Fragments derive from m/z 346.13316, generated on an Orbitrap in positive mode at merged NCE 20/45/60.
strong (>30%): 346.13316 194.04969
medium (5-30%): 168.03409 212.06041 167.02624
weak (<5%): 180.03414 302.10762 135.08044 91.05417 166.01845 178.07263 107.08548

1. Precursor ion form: [M+H]+
2. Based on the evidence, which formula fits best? C16H19N5O2S
3. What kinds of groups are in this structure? alcohol, aniline nitrogen, thioether, benzene ring, imidazole, pyrimidine
4. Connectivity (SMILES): Cc1ccc(OCCn2c(SCCO)nc3c(N)ncnc32)cc1
